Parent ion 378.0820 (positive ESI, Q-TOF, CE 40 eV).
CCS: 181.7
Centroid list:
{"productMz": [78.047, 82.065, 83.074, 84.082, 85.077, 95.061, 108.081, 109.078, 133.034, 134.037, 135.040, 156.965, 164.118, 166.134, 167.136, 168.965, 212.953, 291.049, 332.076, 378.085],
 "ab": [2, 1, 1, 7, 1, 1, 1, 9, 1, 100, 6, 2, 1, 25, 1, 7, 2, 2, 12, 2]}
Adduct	[M+H]+
Fragments	168.965 C7H6Br+, 166.134 C9H16N3+, 109.078 C6H9N2+, 84.082 C5H10N+
Formula	C17H20BrN3O2
Groups	carboxylic acid; tertiary amine; benzene ring; piperidine; pyrazole; aryl bromide
Smiles	Cn1nccc1C1CCN(C(C(=O)O)c2ccccc2Br)CC1
